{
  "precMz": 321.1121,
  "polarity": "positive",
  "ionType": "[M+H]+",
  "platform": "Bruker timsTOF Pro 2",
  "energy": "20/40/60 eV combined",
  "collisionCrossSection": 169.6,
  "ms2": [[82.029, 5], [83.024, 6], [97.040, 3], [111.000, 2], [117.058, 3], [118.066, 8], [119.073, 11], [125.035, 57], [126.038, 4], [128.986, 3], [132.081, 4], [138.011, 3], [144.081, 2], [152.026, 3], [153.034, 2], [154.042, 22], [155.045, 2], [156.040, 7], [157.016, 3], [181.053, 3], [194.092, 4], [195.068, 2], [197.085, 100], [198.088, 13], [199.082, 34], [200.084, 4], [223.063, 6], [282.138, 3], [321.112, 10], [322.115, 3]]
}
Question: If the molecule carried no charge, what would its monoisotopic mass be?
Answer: 320.1040
Question: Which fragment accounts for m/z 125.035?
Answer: C5H5N2O2+
Question: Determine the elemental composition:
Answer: C15H17ClN4O2
Question: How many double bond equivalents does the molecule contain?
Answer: 9
Question: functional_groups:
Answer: amide; aniline nitrogen; benzene ring; piperazine; aryl chloride
Question: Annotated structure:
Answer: n1nc(CC(=O)N2CCN(c3cccc(Cl)c3)CC2)oc1C
